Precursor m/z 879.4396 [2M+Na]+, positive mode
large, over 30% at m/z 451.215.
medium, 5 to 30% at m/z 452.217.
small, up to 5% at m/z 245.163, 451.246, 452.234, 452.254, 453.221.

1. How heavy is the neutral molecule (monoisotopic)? 428.2246
2. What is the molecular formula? C23H32N4O2S
3. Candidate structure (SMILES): CCN(C(=O)CN1CCCC(C(=O)NC2CCCCC2)C1)c1nc2ccccc2s1
4. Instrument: Bruker timsTOF Pro 2
5. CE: stepped 20/40/60 eV
6. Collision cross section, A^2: 287.7
